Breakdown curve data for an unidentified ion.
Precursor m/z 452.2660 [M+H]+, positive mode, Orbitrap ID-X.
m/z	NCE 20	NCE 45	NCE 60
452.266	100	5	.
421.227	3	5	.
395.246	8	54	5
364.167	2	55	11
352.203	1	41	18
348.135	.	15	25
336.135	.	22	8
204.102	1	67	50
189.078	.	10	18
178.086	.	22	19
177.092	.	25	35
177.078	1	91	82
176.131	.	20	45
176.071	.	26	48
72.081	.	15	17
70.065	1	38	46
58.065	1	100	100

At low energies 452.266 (C25H34N5O3+) dominates the spectrum; 58.065 (C3H8N+) does so at high energies.
1. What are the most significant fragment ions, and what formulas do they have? 395.246 C23H31N4O2+, 364.167 C21H22N3O3+, 352.203 C21H26N3O2+, 348.135 C20H18N3O3+, 336.135 C19H18N3O3+, 204.102 C12H14NO2+, 189.078 C11H11NO2+, 176.131 C11H16N2+
2. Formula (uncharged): C25H33N5O3
3. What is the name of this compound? (rac)-BAY1238097
4. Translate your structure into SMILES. CNC(=O)N1N=C(c2ccc(N3CCN(C)CC3)cc2)c2cc(OC)c(OC)cc2CC1C
